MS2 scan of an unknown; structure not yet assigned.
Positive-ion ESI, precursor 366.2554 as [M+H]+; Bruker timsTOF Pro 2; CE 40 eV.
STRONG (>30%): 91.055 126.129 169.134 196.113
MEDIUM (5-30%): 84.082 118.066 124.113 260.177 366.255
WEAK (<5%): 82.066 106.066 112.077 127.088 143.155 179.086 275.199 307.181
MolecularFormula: C23H31N3O
Deduced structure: CC(C)N1CCC(NC(=O)CN(Cc2ccccc2)c2ccccc2)CC1
